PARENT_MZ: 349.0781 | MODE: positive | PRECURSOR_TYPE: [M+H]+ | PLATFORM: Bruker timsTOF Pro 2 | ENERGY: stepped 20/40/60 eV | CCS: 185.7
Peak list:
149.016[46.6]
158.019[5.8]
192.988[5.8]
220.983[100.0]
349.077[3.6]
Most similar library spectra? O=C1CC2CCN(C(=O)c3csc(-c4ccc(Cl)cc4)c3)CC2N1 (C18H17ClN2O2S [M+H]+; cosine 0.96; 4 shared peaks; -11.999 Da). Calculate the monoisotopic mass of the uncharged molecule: 348.0699. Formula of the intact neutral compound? C17H17ClN2O2S. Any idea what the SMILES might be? CCN(C(=O)c1csc(-c2ccc(Cl)cc2)c1)C1CCNC1=O.
